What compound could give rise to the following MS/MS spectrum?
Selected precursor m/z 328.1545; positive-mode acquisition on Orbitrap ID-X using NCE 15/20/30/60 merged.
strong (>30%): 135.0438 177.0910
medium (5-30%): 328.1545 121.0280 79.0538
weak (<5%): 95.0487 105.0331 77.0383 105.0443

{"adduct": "[M+H]+", "fragments": "177.0910 C11H13O2+, 135.0438 C8H7O2+, 121.0280 C7H5O2+, 105.0331 C7H5O+, 95.0487 C6H7O+, 79.0538 C6H7+", "formula": "C19H21NO4", "smiles": "CCCCOc1ccc(C(=O)NCc2ccc3c(c2)OCO3)cc1"}
